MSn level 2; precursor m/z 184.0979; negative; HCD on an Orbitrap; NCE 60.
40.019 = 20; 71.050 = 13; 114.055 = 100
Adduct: [M-H]-
Neutral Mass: 185.1052
Formula: C9H15NO3
Smiles: CC(C)C(=O)N1CCCC1C(=O)O
